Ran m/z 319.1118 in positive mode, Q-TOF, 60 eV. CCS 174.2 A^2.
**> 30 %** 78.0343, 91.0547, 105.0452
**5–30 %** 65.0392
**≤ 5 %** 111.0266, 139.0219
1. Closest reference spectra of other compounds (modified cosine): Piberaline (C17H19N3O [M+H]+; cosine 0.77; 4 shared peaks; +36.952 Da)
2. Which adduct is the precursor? [M+H]+
3. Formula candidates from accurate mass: C11H13F3N6O2 (-2.2 ppm), C16H18N2O3S (+2.2 ppm), C8H14F4N6O3 (-5.7 ppm); 66 CHNOPSFCl formulas within 10 ppm
4. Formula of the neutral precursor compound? C16H18N2O3S
5. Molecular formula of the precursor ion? C16H19N2O3S+
6. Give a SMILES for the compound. Cc1ccc(S(=O)(=O)CC(C)NC(=O)c2ccccn2)cc1
